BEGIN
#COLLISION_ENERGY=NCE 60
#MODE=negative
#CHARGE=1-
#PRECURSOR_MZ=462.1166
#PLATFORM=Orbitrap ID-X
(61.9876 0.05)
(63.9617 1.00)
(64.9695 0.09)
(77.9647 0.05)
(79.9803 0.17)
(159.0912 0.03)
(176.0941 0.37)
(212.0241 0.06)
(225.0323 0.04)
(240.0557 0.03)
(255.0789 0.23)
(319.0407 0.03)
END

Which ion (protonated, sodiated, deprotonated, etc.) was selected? [M-H]-. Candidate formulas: C18H27Cl2F4N3S (0.0 ppm), C21H25N3O5S2 (+0.7 ppm), C12H25ClF2N9O2PS (-1.6 ppm), C12H25F4N3O9S (-1.9 ppm), C24H21F4NO2S (+2.1 ppm); 147 CHNOPSFCl formulas within 5 ppm. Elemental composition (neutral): C21H25N3O5S2. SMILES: COc1ccc(N2CCCCS2(=O)=O)cc1S(=O)(=O)NCCc1c[nH]c2ccccc12.
